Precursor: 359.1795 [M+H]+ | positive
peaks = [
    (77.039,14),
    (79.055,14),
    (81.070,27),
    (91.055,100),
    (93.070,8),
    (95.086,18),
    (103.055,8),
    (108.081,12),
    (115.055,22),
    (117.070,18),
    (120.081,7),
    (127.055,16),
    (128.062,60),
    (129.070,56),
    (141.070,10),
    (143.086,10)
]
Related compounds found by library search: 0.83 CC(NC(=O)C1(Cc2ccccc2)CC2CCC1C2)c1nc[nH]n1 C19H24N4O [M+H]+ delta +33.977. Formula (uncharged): C20H26N2O2S. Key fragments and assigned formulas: 129.070 C10H9+, 128.062 C10H8+, 127.055 C10H7+, 117.070 C9H9+, 115.055 C9H7+, 95.086 C7H11+, 91.055 C7H7+, 81.070 C6H9+. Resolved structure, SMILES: N#CC1(CS(=O)(=O)N2CC(c3ccccc3)C3(CCC3)C2)CCCC1. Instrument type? Bruker timsTOF Pro 2. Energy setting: 60 eV. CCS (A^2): 186.9.
